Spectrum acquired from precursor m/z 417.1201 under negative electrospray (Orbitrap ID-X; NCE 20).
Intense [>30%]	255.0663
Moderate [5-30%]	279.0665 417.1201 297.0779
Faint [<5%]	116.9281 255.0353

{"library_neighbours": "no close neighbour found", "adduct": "[M-H]-", "formula": "C21H22O9", "fragments": "297.0779 C17H13O5-; 279.0665 C17H11O4-; 255.0663 C15H11O4-", "class": "Phenylpropanoids and polyketides / Flavonoids", "np_class": "Shikimates and Phenylpropanoids / Flavonoids / Flavanones", "groups": "ketone; phenol; alcohol; glycoside; benzene ring", "smiles": "O=C1CC(c2ccccc2)Oc2cc(OC3OC(CO)C(O)C(O)C3O)cc(O)c21", "name": "Pinocembrin-7-O-D-glucoside", "reported_from": "Viscum articulatum, Viscum coloratum"}
